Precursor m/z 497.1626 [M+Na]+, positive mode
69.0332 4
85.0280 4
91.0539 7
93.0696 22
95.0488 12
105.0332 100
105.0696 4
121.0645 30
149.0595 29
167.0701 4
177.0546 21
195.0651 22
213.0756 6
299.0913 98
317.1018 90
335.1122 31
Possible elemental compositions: C21H30O12 (-0.7 ppm), C18H31ClN8OS2 (-3.6 ppm), C12H30ClF3N8O4S (-3.7 ppm), C15H31F4N2O8P (-4.3 ppm), C19H26F3N6O3P (-4.7 ppm); 152 CHNOPSFCl formulas within 5 ppm. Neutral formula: C21H30O12. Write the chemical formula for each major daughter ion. 335.1122 C17H19O7+; 317.1018 C17H17O6+; 105.0332 C7H5O+. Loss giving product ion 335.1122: C4H11NaO5. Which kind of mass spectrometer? Orbitrap ID-X. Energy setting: merged NCE 15/20/60.
